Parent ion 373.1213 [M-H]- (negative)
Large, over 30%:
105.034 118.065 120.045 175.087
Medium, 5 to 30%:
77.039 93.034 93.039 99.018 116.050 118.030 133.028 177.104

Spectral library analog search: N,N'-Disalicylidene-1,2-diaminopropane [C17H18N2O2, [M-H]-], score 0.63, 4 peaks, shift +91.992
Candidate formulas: C16H24Cl2N4O2 (+2.5 ppm), C18H24ClFO5 (-2.8 ppm), C19H22N2O4S (-3.9 ppm), C19H28ClFS2 (-5.1 ppm); 118 CHNOPSFCl formulas within 10 ppm
What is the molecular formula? C19H22N2O4S
Assigned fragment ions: 175.087 C10H11N2O-; 133.028 C8H5O2-; 120.045 C7H6NO-; 118.065 C8H8N-; 116.050 C8H6N-; 105.034 C7H5O-; 99.018 C3H3N2O2-; 93.034 C6H5O-
From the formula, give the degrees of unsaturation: 10
Which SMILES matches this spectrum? CS(=O)Cc1ccc(CNC(=O)CNC(=O)Cc2ccc(O)cc2)cc1
Which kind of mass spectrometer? Bruker timsTOF Pro 2
CE: 60 eV
CCS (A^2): 196.3
